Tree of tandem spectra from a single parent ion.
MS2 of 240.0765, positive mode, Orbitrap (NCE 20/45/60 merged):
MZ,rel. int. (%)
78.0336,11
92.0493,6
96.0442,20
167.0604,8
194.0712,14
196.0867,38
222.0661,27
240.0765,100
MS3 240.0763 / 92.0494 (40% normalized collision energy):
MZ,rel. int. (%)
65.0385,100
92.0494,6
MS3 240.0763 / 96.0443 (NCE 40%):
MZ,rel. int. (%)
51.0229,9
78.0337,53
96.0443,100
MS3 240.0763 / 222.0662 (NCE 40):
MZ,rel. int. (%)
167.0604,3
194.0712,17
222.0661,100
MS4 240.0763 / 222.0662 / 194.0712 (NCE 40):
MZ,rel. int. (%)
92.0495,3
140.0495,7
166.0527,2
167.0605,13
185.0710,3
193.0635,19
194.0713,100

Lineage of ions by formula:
C13H10N3O2+, minus C8H4N2O gives C5H6NO+
C13H10N3O2+, minus H2O gives C13H8N3O+, minus CO gives C12H8N3+
Question: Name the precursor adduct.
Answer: [M+H]+
Question: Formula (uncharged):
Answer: C13H9N3O2
Question: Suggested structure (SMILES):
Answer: O=C(O)c1cccnc1-n1cnc2ccccc21
